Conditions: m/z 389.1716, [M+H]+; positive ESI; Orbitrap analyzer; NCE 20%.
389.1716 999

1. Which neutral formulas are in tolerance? C17H25FN2O7 (-0.7 ppm), C21H20N6O2 (-1.2 ppm), C19H29ClO6 (-2.4 ppm); 59 CHNOPSFCl formulas within 5 ppm
2. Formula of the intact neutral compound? C21H20N6O2
